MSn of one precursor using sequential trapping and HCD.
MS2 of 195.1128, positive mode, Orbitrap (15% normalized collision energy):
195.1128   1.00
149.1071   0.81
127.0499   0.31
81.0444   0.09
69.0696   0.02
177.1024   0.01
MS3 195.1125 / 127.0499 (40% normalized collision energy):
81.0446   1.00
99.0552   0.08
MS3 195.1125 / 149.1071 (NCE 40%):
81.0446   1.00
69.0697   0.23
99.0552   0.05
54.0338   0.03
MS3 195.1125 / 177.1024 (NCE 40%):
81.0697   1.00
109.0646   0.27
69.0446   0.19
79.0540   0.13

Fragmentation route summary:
C10H15N2O2+, minus C5H8 gives C5H7N2O2+
C10H15N2O2+, minus CH2O2 gives C9H13N2+
C10H15N2O2+, minus H2O gives C10H13N2O+
Adduct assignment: [M+H]+
Empirical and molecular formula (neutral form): C10H14N2O2
Structural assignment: O=C(O)Cc1ccn(C2CCCC2)n1
